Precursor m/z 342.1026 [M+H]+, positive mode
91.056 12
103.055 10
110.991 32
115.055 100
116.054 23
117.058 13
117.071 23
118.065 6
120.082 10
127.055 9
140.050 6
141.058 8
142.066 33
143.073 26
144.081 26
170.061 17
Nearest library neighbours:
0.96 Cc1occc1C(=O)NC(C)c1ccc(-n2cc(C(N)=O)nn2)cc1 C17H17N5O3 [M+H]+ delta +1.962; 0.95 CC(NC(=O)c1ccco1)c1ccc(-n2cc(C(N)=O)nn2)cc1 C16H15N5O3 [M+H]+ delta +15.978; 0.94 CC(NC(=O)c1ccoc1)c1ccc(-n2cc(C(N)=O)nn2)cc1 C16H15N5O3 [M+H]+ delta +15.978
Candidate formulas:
C13H22ClFNO4P (-1.7 ppm), C16H15N5O2S (+2.0 ppm), C13H21F2NO3S2 (+6.5 ppm); 82 CHNOPSFCl formulas within 10 ppm
MolecularFormula:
C16H15N5O2S
Peak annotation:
117.058 C8H7N+; 110.991 C5H3OS+; 91.056 C7H7+
Identify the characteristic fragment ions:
91.056 = benzyl/tropylium
RDB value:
12
Translate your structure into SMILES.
CC(NC(=O)c1ccsc1)c1ccc(-n2cc(C(N)=O)nn2)cc1
Name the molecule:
1-(4-{1-[(thiophen-3-yl)formamido]ethyl}phenyl)-1H-1,2,3-triazole-4-carboxamide
Which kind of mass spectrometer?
Bruker timsTOF Pro 2
Which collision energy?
60 eV
Collision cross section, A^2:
193.3
